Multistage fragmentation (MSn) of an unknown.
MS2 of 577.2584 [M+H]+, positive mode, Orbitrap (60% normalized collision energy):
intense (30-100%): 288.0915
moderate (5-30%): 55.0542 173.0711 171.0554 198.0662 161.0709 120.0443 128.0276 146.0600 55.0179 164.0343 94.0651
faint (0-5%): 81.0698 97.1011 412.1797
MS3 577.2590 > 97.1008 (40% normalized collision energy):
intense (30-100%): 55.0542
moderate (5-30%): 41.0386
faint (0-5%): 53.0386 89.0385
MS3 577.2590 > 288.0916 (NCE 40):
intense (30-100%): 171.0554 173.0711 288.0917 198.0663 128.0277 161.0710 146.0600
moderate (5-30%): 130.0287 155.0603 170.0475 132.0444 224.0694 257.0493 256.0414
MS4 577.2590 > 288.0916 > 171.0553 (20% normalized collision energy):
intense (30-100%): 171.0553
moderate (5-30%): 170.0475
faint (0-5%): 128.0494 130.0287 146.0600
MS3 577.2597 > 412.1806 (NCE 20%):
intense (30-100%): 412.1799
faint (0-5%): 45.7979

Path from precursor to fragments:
C30H37N6O4S+ -(C23H24N6O4S)-> C7H13+
C30H37N6O4S+ -(C17H23NO3)-> C13H14N5OS+ -(C3H7N3S)-> C10H7N2O+
{"formula": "C30H36N6O4S", "name": "IL-15-IN-1", "smiles": "CCOC(=O)c1cccc(NC(=O)CCCCCCCSc2nnc(Cc3nn(C)c(=O)c4ccccc34)n2C)c1"}
